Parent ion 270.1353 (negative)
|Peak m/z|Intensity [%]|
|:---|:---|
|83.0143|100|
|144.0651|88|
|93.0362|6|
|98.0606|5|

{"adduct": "[M-H]-", "formula": "C13H21NO5", "groups": "carboxylic acid, amide, methoxy, morpholine", "smiles": "COC1(CC(=O)N2CCOCC2CC(=O)O)CCC1", "instrument": "Bruker timsTOF Pro 2", "collision_energy": "60 eV", "ccs": "165.2"}
